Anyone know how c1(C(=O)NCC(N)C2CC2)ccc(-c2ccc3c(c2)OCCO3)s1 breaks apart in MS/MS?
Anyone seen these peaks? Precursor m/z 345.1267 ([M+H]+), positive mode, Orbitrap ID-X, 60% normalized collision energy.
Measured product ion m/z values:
173.060; 100 | 245.027; 51 = C13H9O3S+ | 217.032; 30 = C12H9O2S+ | 189.000; 6 = C10H5O2S+ | 67.054; 4 = C5H7+
